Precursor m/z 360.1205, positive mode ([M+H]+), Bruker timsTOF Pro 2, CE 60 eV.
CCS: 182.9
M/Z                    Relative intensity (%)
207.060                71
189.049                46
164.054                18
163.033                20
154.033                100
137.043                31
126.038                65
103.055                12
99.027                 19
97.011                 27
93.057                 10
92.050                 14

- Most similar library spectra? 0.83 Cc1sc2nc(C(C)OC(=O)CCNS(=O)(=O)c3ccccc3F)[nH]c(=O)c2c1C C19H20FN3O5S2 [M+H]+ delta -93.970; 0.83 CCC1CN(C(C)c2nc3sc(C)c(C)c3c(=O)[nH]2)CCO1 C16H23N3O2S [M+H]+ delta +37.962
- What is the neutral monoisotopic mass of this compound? 359.1126
- Predicted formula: C18H21N3OS2
- Proposed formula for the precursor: C18H22N3OS2+
- Annotation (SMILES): Cc1sc2nc(C(C)N3CCCC3c3ccsc3)[nH]c(=O)c2c1C
- Structure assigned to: 5,6-dimethyl-2-{1-[2-(thiophen-3-yl)pyrrolidin-1-yl]ethyl}-3H,4H-thieno[2,3-d]pyrimidin-4-one
